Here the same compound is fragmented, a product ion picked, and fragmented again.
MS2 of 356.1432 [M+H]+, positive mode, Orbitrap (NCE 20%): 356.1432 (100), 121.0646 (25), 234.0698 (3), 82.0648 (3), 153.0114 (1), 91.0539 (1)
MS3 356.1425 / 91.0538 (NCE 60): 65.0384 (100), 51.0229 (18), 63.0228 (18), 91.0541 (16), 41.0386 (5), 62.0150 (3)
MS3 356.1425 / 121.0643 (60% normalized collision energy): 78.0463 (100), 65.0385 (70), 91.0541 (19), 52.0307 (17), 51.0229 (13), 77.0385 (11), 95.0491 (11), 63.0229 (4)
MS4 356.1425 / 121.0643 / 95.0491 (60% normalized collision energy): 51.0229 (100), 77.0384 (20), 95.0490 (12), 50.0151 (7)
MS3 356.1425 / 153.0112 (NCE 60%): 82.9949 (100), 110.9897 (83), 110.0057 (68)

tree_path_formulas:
C19H22N3O2S+, minus C12H15N3O2S gives C7H7+
C19H22N3O2S+, minus C11H13N3OS gives C8H9O+, minus C2H2 gives C6H7O+
C19H22N3O2S+, minus C13H17NO gives C6H5N2OS+
1. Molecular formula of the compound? C19H21N3O2S
2. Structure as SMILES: COc1cccc(CN2CCC(c3nnc(-c4ccsc4)o3)CC2)c1
